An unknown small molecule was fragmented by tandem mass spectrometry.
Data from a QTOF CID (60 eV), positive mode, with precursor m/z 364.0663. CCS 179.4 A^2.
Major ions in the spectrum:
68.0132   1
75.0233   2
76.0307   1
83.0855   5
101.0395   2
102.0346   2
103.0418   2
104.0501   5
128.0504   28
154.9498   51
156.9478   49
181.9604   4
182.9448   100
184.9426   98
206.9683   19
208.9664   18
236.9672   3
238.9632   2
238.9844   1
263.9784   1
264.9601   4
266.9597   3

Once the [M+H]+ adduct is accounted for, M = 364.0663 - 1.0073 = 363.0590 Da.
Allowing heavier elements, C16H18BrN3O2 fits at +2.2 ppm (RDBE 9).
Fragments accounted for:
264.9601 C10H6BrN2O2+, loss of C6H13N
236.9672 C9H6BrN2O+, loss of C7H13NO
154.9498 C6H4Br+, loss of C10H15N3O2
83.0855 C6H11+, loss of C10H8BrN3O2
Q: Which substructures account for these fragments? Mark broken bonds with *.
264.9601 *C(=O)Cc1noc(-c2ccccc2Br)n1
236.9672 *Cc1noc(-c2ccccc2Br)n1
154.9498 *c1ccccc1Br
83.0855 *C1CCCCC1
Structure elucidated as O=C(Cc1noc(-c2ccccc2Br)n1)NC1CCCCC1; its formula is C16H18BrN3O2.
